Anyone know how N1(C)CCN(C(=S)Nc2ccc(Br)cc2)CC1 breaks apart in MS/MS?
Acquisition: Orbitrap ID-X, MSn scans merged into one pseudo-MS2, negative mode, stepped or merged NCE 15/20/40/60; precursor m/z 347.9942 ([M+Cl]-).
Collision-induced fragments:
> 30 %: 78.9187 [Br-]	312.0172 [C12H15BrN3S-]
5–30 %: 57.9755 [CNS-]	211.9171 [C7H3BrNS-]
